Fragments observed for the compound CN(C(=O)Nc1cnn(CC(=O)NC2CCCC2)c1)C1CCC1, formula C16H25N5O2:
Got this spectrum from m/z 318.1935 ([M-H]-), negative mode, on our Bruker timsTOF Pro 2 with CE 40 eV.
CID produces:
94.0407	81	C4H4N3-
95.0252	199	C4H3N2O-
107.0129	888
108.0210	999	C4H2N3O-
120.0201	65	C5H2N3O-
121.0667	129
122.0366	385	C5H4N3O-
134.0717	90	C7H8N3-
148.0873	337	C8H10N3-
192.1004	105
207.1256	156	C10H15N4O-
233.1039	469	C11H13N4O2-
